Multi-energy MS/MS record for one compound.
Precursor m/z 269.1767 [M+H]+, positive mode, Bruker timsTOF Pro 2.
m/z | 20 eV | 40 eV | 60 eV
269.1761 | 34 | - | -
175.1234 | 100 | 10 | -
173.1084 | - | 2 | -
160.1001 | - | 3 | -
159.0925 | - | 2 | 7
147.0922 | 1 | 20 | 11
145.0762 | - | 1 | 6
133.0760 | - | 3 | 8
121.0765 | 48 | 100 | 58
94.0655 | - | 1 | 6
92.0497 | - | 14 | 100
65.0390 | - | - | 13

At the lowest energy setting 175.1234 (C11H15N2+) is the base peak; at the highest, 92.0497 (C6H6N+) is.
Assign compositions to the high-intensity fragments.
175.1234 C11H15N2+, 147.0922 C9H11N2+, 121.0765 C7H9N2+, 92.0497 C6H6N+, 65.0390 C5H5+
Suggest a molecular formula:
C16H20N4
Candidate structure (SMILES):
Cc1ccc(N2CCC(Nc3ccccn3)CC2)nc1
